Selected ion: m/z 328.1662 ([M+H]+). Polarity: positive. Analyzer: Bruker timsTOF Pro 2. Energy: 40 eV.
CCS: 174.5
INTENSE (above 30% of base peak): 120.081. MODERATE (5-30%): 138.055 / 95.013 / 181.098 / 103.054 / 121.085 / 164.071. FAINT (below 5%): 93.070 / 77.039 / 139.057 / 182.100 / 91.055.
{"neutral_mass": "327.1583", "precursor_ion": "C18H22N3O3+", "fragments": "138.055 C7H8NO2+, 120.081 C8H10N+, 95.013 C5H3O2+", "diagnostic_ions": "120.081 = phenylalanine immonium, 77.039 = phenyl", "formula": "C18H21N3O3", "rdbe": "10", "groups": "amide, primary amine, benzene ring, piperazine, furan", "smiles": "NC(Cc1ccccc1)C(=O)N1CCN(C(=O)c2ccco2)CC1"}
